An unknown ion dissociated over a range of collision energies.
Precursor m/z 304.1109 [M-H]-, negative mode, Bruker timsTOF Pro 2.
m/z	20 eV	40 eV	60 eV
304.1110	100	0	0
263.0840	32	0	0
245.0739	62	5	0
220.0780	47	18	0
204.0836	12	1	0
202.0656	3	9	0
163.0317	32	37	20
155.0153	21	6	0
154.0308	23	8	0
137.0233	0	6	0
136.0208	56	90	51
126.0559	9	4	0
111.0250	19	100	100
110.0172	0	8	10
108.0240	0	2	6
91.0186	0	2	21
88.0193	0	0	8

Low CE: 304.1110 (C15H15FN3O3-) most intense. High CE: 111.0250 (C6H4FO-) most intense.
Fragments: 263.0840 C13H12FN2O3-; 245.0739 C13H10FN2O2-; 220.0780 C12H11FNO2-; 204.0836 C12H11FNO-; 154.0308 C7H5FNO2-; 136.0208 C7H3FNO-; 111.0250 C6H4FO-; 91.0186 C6H3O-
Formula: C15H16FN3O3
Smiles: Cc1noc(C2CCCCN2C(=O)c2cc(F)ccc2O)n1
Name: 4-fluoro-2-[2-(3-methyl-1,2,4-oxadiazol-5-yl)piperidine-1-carbonyl]phenol
